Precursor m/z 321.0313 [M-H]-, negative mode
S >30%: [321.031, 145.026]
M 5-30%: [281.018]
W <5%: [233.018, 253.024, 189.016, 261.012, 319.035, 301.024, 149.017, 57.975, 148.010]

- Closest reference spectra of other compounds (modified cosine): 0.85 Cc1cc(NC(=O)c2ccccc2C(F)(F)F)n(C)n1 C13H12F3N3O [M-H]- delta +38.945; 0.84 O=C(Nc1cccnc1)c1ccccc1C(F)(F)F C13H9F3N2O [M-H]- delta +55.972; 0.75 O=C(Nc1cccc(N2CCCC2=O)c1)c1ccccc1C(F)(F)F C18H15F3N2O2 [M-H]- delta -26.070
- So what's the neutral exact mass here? 322.0388
- State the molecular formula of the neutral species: C15H9F3N2OS
- Product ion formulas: 281.018 C15H6FN2OS-, 261.012 C15H5N2OS-, 253.024 C14H6FN2S-, 233.018 C14H5N2S-, 145.026 C7H4F3-
- 2D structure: O=C(Nc1nc2ccccc2s1)c1ccccc1C(F)(F)F
- MS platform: Orbitrap ID-X
- Energy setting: NCE 20/45/60 merged
